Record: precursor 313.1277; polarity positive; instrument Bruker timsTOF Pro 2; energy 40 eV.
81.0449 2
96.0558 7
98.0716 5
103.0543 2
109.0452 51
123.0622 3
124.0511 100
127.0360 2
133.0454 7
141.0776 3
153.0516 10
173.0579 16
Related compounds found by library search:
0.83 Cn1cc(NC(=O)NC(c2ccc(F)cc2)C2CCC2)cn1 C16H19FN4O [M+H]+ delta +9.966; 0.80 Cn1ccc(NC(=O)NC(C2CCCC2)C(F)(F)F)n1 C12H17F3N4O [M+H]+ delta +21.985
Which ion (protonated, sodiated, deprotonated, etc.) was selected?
[M+H]+
Molecular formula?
C14H15F3N4O
Identify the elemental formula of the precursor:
C14H16F3N4O+
Neutral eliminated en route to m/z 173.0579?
C5H8N4O
Unsaturation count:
8
Structure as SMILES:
c1ccccc1C(C)(NC(=O)Nc1ccn(C)n1)C(F)(F)F
